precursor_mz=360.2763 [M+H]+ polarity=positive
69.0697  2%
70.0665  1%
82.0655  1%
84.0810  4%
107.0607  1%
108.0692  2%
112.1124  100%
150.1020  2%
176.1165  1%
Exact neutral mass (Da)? 359.2685. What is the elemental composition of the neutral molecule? C20H33N5O. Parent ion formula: C20H34N5O+. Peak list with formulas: 112.1124 C7H14N+, 84.0810 C5H10N+. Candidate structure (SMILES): N1(C(=O)CN2CCCCCC2)CCC(CCNc2cc(C)nc(C)n2)C1. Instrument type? Bruker timsTOF Pro 2. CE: 60 eV. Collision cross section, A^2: 187.5.
